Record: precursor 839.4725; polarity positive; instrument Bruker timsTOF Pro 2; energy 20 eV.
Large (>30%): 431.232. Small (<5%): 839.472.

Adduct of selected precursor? [2M+Na]+. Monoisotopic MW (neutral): 408.2413. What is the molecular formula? C25H32N2O3.
